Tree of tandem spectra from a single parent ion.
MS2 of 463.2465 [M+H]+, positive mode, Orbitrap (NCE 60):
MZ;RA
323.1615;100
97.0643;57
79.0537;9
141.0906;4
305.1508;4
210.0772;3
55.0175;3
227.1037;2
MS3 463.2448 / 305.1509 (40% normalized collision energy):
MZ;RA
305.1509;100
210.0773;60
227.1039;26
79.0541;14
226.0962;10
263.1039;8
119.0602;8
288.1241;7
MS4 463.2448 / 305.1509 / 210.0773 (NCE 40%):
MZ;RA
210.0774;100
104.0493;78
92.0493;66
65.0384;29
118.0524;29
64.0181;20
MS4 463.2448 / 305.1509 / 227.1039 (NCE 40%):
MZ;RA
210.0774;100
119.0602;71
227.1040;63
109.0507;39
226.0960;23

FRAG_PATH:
C25H31N6O3+, minus C8H14O3 gives C17H17N6+, minus C6H9N gives C11H8N5+
formula	C25H30N6O3
smiles	Nc1ccc(-c2nc(N3CC4CCC(C3)O4)c3cnn(C4CCC5(CC4)OCCO5)c3n2)cc1
